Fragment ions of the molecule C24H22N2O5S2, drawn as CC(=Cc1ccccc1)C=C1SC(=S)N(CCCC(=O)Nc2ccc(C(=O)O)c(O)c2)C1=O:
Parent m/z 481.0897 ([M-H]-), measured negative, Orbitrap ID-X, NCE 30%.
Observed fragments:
strong (>30%): 57.9752 [CNS-] 220.0606 [C11H10NO4-] 481.0879 [C24H21N2O5S2-]
medium (5-30%): 260.0199 [C13H10NOS2-] 405.1434
